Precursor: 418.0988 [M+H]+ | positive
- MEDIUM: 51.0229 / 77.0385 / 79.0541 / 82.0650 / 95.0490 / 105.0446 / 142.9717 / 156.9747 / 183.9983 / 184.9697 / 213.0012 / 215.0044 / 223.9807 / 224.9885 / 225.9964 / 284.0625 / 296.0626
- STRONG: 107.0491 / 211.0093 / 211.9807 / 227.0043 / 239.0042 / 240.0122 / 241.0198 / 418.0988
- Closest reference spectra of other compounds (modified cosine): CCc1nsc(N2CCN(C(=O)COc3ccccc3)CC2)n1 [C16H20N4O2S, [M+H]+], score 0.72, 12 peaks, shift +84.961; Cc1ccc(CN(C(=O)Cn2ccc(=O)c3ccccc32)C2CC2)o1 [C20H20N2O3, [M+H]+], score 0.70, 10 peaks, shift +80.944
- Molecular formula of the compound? C20H20ClN3O3S
- Main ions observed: 227.0043 C9H8ClN2OS+, 211.0093 C9H8ClN2S+, 107.0491 C7H7O+
- SMILES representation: COc1ccc(Cl)c2sc(N3CCN(C(=O)COc4ccccc4)CC3)nc12
- Instrument: Orbitrap ID-X, MSn scans merged into one pseudo-MS2
- Energy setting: NCE 20/40/45/60 merged
